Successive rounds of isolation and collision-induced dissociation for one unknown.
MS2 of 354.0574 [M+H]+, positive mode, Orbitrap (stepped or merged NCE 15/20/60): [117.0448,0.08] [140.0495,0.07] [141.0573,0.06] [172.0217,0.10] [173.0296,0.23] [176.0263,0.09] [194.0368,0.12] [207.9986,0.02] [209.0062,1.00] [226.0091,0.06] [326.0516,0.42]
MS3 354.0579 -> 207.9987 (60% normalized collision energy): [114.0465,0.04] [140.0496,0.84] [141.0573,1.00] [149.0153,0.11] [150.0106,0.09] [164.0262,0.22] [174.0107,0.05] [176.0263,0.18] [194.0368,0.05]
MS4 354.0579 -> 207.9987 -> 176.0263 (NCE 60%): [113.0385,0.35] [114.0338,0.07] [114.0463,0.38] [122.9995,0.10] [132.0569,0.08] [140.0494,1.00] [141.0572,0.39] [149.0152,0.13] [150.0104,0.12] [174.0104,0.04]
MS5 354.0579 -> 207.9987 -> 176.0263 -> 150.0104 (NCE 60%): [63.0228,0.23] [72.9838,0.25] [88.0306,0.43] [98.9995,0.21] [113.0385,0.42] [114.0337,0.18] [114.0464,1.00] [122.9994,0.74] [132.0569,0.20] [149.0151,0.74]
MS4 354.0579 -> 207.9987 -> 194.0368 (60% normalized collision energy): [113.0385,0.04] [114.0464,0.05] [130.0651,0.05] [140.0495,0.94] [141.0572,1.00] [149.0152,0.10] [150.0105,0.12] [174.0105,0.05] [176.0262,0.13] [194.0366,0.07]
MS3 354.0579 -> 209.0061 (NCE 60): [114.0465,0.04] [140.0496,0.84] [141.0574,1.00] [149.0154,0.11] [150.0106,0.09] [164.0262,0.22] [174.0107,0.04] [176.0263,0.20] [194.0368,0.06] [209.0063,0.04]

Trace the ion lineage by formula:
C17H13ClN5S+ -(C7H6N4)-> C10H7ClNS+ -(S)-> C10H7ClN+ -(C2H2)-> C8H5ClN+
C17H13ClN5S+ -(C7H5N4)-> C10H8ClNS+
Molecular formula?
C17H12ClN5S
Canonical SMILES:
Cc1cc(Sc2nnnn2-c2ccccc2)nc2ccc(Cl)cc12
